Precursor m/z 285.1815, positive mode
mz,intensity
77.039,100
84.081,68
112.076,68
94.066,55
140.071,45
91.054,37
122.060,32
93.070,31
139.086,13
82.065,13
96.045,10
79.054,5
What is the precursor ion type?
[M+H]+
Elemental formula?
C14H24N2O4
SMILES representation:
C(C)(C)CC(CNC(=O)C1CCN(C)C(=O)C1)C(=O)O
Title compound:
4-methyl-2-{[(1-methyl-2-oxopiperidin-4-yl)formamido]methyl}pentanoic acid
Which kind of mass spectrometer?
Bruker timsTOF Pro 2
Collision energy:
60 eV
Collision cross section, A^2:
163.8
